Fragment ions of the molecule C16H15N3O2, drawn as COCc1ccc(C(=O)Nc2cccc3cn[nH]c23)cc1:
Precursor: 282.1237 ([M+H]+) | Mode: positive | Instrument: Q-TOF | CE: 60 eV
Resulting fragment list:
89.0392 ... 1.00 | 90.0465 ... 0.25 | 118.0422 ... 0.03 | 149.0605 ... 0.05 | 151.0550 ... 0.04 | 152.0628 ... 0.06 | 165.0705 ... 0.03 | 167.0739 ... 0.03 | 177.0626 ... 0.02 | 179.0674 ... 0.05 |
191.0733 ... 0.02 | 192.0810 ... 0.03 | 193.0846 ... 0.04 | 220.0878 ... 0.02
CCS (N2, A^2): 176.7
